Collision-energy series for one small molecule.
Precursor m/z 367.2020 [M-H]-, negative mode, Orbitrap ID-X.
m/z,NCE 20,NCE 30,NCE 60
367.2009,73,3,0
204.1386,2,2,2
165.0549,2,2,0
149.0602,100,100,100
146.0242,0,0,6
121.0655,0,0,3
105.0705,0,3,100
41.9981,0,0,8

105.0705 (C8H9-) becomes the base peak at high energy, while 149.0602 (C9H9O2-) holds that role at low energy.
{"formula": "C22H28N2O3", "class": "Benzenoids > Benzene and substituted derivatives > Benzoic acids and derivatives", "smiles": "COc1cccc(C(=O)NN(C(=O)c2cc(C)cc(C)c2)C(C)(C)C)c1C", "name": "Methoxyfenozide"}
